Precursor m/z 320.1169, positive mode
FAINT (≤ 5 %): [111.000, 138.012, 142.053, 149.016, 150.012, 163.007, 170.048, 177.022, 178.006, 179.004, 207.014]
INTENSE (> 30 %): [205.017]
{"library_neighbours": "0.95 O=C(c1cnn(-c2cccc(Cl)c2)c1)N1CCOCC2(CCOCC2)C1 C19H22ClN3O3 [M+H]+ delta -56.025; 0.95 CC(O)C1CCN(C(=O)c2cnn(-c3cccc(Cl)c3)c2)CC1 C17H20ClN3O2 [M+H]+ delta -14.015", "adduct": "[M+H]+", "candidate_formulas": "C16H18ClN3O2 (+2.7 ppm), C12H22N3O3PS (-7.3 ppm), C21H18ClN (-9.9 ppm); 55 CHNOPSFCl formulas within 10 ppm", "formula": "C16H18ClN3O2", "fragments": "205.017 C10H6ClN2O+", "smiles": "CC1CCOCCN1C(=O)c1cnn(-c2cccc(Cl)c2)c1", "instrument": "Bruker timsTOF Pro 2", "collision_energy": "40 eV", "ccs": "178.2"}
